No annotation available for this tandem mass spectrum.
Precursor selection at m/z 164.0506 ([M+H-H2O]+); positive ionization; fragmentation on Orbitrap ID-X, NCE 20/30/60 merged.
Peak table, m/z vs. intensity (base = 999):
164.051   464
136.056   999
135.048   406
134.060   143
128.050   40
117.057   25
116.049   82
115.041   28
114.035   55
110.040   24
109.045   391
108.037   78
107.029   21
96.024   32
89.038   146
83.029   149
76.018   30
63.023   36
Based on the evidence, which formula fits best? C9H8FNO2
Functional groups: carboxylic acid, pyridine, aryl fluoride
What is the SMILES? OC(=O)C1(c2ccc(F)cn2)CC1
